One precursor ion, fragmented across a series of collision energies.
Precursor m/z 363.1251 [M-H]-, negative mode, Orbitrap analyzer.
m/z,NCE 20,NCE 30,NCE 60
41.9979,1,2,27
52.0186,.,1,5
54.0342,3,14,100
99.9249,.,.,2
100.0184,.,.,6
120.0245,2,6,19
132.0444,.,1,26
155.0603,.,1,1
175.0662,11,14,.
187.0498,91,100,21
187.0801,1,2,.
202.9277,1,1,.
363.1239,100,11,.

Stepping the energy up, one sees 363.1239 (C20H16FN4O2-) lose its lead to 54.0342 (C3H4N-).
{"formula": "C20H17FN4O2", "smiles": "N1CCc2ccc(NC(=O)c3cc(-c4ccc(F)cc4)nn3C)cc2C1=O"}
